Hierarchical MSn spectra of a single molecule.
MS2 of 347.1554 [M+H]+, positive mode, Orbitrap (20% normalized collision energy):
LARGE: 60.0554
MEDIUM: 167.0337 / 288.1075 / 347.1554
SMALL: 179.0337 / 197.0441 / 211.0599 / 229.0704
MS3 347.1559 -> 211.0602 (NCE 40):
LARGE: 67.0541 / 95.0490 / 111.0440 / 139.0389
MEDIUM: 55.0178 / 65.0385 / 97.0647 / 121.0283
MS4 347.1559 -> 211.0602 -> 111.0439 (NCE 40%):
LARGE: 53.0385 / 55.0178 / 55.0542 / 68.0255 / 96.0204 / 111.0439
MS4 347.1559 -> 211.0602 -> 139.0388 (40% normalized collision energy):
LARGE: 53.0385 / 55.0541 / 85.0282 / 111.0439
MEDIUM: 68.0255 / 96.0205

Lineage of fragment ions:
C13H23N4O7+ -(C3H12N4O2)-> C10H11O5+ -(C4H4O3)-> C6H7O2+
C13H23N4O7+ -(C3H12N4O2)-> C10H11O5+ -(C3H4O2)-> C7H7O3+
What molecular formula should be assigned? C13H22N4O7. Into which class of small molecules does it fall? Carboxylic acids and derivatives / Carboxylic acid derivatives. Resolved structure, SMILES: COC(C(O)CO)C1OC(C(=O)O)=CC(N=C(N)N)C1NC(C)=O. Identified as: Laninamivir.
